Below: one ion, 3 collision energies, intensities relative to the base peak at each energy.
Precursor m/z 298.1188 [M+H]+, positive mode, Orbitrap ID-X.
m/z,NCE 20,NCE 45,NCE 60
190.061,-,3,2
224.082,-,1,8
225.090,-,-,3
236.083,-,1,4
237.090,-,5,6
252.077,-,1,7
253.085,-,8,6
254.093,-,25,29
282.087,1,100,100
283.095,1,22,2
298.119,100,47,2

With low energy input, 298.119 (C16H16N3O3+) is the prominent product ion; with high energy input, 282.087 (C15H12N3O3+) is.
fragments: 283.095 C15H13N3O3+, 282.087 C15H12N3O3+, 254.093 C14H12N3O2+
formula: C16H15N3O3
class: Organoheterocyclic compounds > Diazanaphthalenes > Benzodiazines
name: JANEX-1
smiles: COc1cc2ncnc(Nc3ccc(O)cc3)c2cc1OC
